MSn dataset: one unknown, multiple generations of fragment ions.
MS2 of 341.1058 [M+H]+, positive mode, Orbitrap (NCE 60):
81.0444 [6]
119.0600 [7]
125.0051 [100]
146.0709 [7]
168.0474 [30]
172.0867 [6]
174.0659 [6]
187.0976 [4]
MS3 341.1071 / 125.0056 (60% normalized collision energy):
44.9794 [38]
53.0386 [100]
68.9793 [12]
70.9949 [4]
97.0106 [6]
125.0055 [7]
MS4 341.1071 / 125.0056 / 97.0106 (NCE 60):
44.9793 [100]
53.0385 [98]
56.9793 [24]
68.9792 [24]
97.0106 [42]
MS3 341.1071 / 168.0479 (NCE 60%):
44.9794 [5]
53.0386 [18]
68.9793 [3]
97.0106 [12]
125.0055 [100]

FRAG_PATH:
C17H17N4O2S+, minus C11H12N4O gives C6H5OS+, minus CO gives C5H5S+
C17H17N4O2S+, minus C9H7N3O gives C8H10NOS+
- Formula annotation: C17H16N4O2S
- What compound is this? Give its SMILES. Cc1csc(C(=O)NCCn2ccn3nc(-c4ccco4)cc23)c1
